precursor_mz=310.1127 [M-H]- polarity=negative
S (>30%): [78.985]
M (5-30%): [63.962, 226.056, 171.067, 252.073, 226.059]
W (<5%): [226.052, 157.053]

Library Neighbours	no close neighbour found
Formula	C15H21NO4S
Fragments	252.073 C12H14NO3S-; 226.056 C10H12NO3S-; 78.985 CH3O2S-; 63.962 O2S-
Rdbe	6
Smiles	CCc1ccc(C(=O)NC2CC(C)(O)C2)cc1S(C)(=O)=O
Instrument	Bruker timsTOF Pro 2
Collision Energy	40 eV
Ccs	177.8
